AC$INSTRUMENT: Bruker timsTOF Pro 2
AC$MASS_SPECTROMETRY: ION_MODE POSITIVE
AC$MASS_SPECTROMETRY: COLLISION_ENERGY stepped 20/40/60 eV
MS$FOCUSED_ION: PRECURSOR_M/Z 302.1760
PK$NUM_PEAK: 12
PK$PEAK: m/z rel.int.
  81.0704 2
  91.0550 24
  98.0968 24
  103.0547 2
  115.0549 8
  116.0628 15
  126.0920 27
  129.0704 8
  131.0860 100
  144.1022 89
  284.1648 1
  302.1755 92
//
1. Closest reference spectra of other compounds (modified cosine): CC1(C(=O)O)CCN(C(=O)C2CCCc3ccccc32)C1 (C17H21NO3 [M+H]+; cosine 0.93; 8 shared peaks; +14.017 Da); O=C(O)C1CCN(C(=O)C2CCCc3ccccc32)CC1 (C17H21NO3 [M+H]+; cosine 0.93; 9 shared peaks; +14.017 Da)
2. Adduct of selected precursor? [M+H]+
3. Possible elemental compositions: C15H24FNO4 (-0.7 ppm), C18H23NO3 (+3.1 ppm), C8H21F2N7O3 (+4.4 ppm), C13H24ClN5O (+5.9 ppm), C12H24N5O2P (+6.5 ppm); 17 CHNOPSFCl formulas within 10 ppm
4. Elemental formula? C18H23NO3
5. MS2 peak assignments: 144.1022 C7H14NO2+; 131.0860 C10H11+; 129.0704 C10H9+; 126.0920 C7H12NO+; 116.0628 C9H8+; 115.0549 C9H7+; 98.0968 C6H12N+; 91.0550 C7H7+
6. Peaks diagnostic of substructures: 91.0550 = benzyl/tropylium
7. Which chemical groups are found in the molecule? carboxylic acid; amide; benzene ring; piperidine
8. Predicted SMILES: CC1CCC(C(=O)O)CN1C(=O)Cc1ccc2c(c1)CCC2
9. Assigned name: 1-[2-(2,3-dihydro-1H-inden-5-yl)acetyl]-6-methylpiperidine-3-carboxylic acid
